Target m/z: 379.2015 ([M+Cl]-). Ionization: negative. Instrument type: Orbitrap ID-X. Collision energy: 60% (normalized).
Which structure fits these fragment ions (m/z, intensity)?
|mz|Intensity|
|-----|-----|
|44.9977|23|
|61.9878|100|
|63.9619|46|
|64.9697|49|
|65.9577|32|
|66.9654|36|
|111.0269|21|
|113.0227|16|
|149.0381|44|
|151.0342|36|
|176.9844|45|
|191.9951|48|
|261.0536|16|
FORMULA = C18H28N6O
SMILES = c1ccn2c(C(C)NC(=O)NC3CC(C)(C)NC(C)(C)C3)nnc2c1
